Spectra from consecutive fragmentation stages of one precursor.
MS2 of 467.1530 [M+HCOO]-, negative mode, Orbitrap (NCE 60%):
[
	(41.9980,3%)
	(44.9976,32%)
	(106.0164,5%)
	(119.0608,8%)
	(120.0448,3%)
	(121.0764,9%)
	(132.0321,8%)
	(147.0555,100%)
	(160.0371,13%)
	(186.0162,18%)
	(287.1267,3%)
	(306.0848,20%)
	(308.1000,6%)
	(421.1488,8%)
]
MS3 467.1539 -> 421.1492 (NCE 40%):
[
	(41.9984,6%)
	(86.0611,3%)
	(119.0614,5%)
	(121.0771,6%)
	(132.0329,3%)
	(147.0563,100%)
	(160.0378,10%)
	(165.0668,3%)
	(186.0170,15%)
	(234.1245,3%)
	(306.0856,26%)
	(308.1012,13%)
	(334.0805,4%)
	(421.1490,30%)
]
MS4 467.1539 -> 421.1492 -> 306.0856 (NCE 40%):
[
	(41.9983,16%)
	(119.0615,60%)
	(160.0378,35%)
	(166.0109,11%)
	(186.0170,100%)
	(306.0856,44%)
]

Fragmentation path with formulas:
C21H22F3N4O5- -(CH2O2)-> C20H20F3N4O3- -(C5H9NO2)-> C15H11F3N3O-
Question: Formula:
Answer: C20H21F3N4O3
Question: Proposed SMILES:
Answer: O=C(Cn1nc(C(=O)N2CCOCC2)cc1C1CC1)Nc1cccc(C(F)(F)F)c1
